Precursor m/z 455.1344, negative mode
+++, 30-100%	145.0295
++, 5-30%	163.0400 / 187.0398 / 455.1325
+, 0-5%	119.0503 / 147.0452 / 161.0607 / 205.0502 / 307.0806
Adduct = [M-H]-
Neutral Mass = 456.1420
Candidate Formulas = C24H24O9 (-0.8 ppm), C19H23F6N2O2P (+3.4 ppm), C16H31ClF2O8S (+4.5 ppm); 159 CHNOPSFCl formulas within 5 ppm
Formula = C24H24O9
Smiles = c1cc(O)ccc1C=CC(=O)OCC1OC(OC(=O)C=Cc2ccccc2)C(O)C(O)C1O
Instrument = Orbitrap ID-X
Collision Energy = NCE 20%
